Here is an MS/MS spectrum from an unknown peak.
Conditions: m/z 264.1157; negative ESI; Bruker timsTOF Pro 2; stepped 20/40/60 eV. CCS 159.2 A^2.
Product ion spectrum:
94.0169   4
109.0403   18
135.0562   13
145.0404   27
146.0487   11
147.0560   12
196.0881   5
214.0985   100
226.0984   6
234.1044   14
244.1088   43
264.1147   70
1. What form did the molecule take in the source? [M-H]-
2. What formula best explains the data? C13H16FN3O2
3. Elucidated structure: C(c1ccc(-c2ccn[nH]2)o1)N1CC(F)CC1CO
